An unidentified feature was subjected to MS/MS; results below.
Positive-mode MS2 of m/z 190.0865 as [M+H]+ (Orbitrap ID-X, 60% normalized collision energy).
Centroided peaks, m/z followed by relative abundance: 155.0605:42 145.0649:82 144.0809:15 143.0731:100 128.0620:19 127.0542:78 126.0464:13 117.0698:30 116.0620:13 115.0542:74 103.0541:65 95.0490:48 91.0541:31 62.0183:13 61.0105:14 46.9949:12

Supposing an [M+H]+ ion, M works out to 190.0865 - 1.0073 = 189.0792 Da.
2 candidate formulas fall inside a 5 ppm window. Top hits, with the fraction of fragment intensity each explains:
C11H11NO2 +1.3 ppm, 88%
C8H12FNO3 -4.7 ppm, 7%
m/z 143.0731: C10H9N+ (C11H11NO2); unassigned (C8H12FNO3).
Assigned: C11H11NO2; ppm error +1.3; rings + double bonds 7.
Main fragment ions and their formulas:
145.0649 C10H9O+, loss of CH3NO
143.0731 C10H9N+, loss of CH3O2
127.0542 C10H7+, loss of CH5NO2
117.0698 C9H9+, loss of C2H3NO2
115.0542 C9H7+, loss of glycine (C2H5NO2)
103.0541 C8H7+, loss of C3H5NO2
91.0541 C7H7+, loss of C4H5NO2; benzyl/tropylium
Answer: C11H11NO2, c1(CC(N)C(=O)O)ccc(C#C)cc1
